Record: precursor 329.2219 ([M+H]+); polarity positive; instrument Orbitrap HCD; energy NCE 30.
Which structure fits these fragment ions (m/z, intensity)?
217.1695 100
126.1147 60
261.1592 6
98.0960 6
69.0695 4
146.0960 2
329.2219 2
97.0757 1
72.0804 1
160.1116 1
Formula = C20H28N2O2
Smiles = O=C(OC1CCCC1)N1CCN(C2CC2)CC1Cc1ccccc1
Name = cyclopentyl 2-benzyl-4-cyclopropylpiperazine-1-carboxylate
